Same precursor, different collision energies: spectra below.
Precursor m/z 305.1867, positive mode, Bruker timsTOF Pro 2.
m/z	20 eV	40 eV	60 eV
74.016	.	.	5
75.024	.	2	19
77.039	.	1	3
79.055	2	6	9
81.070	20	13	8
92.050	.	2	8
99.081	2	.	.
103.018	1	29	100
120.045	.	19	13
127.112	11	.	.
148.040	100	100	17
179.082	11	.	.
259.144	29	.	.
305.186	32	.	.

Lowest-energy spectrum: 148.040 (C8H6NO2+) on top. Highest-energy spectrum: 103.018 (C7H3O+) on top.
{"adduct": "[M+H]+", "formula": "C17H24N2O3", "smiles": "CCOC1CC(N(C)C(=O)c2ccc(C(N)=O)cc2)C1(C)C"}
